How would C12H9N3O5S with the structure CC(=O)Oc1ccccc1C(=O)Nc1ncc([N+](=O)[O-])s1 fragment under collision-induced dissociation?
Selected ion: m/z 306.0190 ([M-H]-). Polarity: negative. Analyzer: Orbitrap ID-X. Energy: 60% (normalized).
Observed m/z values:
45.9929   21 <NO2->
57.9751   30
69.9751   3
81.9751   7 <C3NS->
83.0245   7
95.9781   92 <C3N2S->
96.9860   5 <C3HN2S->
112.9809   11 <C3HN2OS->
113.9887   26 <C3H2N2OS->
138.9963   100
155.9991   2
189.9959   3
